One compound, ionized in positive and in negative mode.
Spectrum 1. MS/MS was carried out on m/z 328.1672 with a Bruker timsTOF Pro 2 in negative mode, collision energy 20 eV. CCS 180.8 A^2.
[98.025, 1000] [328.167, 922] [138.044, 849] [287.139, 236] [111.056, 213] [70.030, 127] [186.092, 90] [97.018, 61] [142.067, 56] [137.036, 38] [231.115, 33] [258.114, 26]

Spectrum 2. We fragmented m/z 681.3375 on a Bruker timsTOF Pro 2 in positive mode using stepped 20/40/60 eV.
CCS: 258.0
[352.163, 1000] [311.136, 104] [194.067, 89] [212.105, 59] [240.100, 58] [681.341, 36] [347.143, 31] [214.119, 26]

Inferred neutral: 329.1745 from 328.1672 as [M-H]-, 329.1741 from 681.3375 as [2M+Na]+
{"formula": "C18H23N3O3", "fragments": "from the [M-H]- precursor, 287.139 C16H19N2O3-, 138.044 C6H6N2O2-, 111.056 C5H7N2O-, 98.025 C4H4NO2-, 70.030 C3H4NO-", "smiles": "Cc1noc(C)c1NC(=O)N(CCCO)C1CCc2ccccc21"}
